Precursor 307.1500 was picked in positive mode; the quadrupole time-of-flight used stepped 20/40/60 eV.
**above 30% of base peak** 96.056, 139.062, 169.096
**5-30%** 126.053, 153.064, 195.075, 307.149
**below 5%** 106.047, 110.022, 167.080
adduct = [M+H]+
neutral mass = 306.1416
precursor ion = C11H18F3N6O+
fragments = 195.075 C7H10F3N2O+, 169.096 C6H12F3N2+, 153.064 C5H8F3N2+, 139.062 C5H7N4O+, 126.053 C4H7F3N+
formula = C11H17F3N6O
rdbe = 5
groups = tertiary amine, urea, piperazine, trifluoromethyl
smiles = Cn1cnc(CNC(=O)N2CCN(CC(F)(F)F)CC2)n1
name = N-[(1-methyl-1H-1,2,4-triazol-3-yl)methyl]-4-(2,2,2-trifluoroethyl)piperazine-1-carboxamide
